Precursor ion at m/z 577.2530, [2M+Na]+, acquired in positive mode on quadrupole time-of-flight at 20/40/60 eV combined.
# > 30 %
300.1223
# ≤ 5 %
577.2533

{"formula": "C15H19NO4"}
